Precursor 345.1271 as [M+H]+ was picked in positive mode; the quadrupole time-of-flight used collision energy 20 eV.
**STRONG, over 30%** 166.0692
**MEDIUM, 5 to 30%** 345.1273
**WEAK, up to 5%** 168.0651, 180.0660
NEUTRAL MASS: 344.1195
CANDIDATE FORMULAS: C18H20N2O3S (+1.0 ppm), C10H19ClF6N4 (-1.2 ppm), C10H24N4O5S2 (+2.9 ppm), C18H23ClF2S (+6.2 ppm), C10H25ClN6OS2 (-6.3 ppm); 80 CHNOPSFCl formulas within 10 ppm
FORMULA: C18H20N2O3S
GROUPS: amide; benzene ring; thiazole
SMILES: Cc1csc(C2(NC(=O)Cc3ccc4c(c3)OCO4)CCCC2)n1
